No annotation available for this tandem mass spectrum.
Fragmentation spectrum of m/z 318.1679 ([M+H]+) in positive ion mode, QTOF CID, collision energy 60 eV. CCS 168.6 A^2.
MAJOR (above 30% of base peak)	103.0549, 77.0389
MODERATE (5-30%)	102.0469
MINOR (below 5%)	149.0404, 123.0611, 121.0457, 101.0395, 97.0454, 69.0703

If [M+H]+ is correct, the neutral compound is 318.1679 - 1.0073 = 317.1606 Da.
Formula: C16H22F3NO2, +1.1 ppm, RDBE 5 (one of 29 candidates at 10 ppm).
Given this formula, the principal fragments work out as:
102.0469 C8H6+, loss of C8H17F3NO2
77.0389 C6H5+, loss of C10H18F3NO2; phenyl
Each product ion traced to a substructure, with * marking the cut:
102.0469 *c1ccccc1C(*)C
77.0389 *c1ccccc1*
Verdict: FC(F)(F)Oc1ccccc1C(C)NC1CC(C)OC(C)C1 (formula C16H22F3NO2).
Chiral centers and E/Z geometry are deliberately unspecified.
